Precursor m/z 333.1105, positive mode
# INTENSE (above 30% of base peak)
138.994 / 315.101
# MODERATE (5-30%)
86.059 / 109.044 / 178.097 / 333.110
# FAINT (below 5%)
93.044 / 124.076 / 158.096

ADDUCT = [M+H]+
NEUTRAL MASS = 332.1040
FORMULA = C16H17ClN4O2
NEUTRAL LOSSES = H2O (water) to 315.101
NAME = 4-(6-chloroquinoxalin-2-yl)-N-cyclopropylmorpholine-2-carboxamide
SMILES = O=C(NC1CC1)C1CN(c2cnc3cc(Cl)ccc3n2)CCO1
INSTRUMENT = Orbitrap ID-X
COLLISION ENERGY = NCE 45
